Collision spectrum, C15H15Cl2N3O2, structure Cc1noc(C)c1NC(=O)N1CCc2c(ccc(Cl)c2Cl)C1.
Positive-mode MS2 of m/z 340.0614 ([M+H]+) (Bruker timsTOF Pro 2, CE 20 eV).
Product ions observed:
184.9929 9 = C9H7Cl2+, 193.0297 4, 202.0190 7 = C9H10Cl2N+, 227.9982 100 = C10H8Cl2NO+, 340.0628 9 = C15H16Cl2N3O2+
Ion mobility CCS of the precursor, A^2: 180.8
